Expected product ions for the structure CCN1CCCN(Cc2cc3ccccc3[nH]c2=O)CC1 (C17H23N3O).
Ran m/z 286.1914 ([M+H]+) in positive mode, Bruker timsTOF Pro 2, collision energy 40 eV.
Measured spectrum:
158.060 100 C10H8NO+
130.065 35 C9H8N+
129.139 6 C7H17N2+
86.097 3 C5H12N+
128.050 3 C9H6N+
127.123 2 C7H15N2+
Collision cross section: 165.9
